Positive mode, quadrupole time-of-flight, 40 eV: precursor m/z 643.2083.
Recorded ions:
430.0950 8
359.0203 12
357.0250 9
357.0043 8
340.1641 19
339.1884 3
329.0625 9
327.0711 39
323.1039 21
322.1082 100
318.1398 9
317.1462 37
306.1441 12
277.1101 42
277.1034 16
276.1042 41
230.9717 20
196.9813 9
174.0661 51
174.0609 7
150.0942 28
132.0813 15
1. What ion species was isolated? [2M+H]+
2. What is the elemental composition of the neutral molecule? C19H15NO4
3. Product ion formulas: 322.1082 C19H16NO4+, 276.1042 C18H14NO2+, 132.0813 C9H10N+
4. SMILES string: O=C(O)C1c2ccccc2CCN1C(=O)c1cc2ccccc2o1
